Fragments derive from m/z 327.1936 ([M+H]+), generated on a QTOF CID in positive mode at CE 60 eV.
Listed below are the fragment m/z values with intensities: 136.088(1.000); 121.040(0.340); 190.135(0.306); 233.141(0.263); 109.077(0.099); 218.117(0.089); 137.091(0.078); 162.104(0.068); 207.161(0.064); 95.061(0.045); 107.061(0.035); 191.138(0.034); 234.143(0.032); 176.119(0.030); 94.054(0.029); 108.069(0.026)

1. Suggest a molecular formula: C17H22N6O
2. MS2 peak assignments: 190.135 C11H16N3+; 136.088 C7H10N3+; 121.040 C6H5N2O+
3. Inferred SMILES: CCc1cc(N2CCC(NC(=O)Nc3cccnc3)CC2)ncn1
4. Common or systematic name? 3-[1-(6-ethylpyrimidin-4-yl)piperidin-4-yl]-1-(pyridin-3-yl)urea
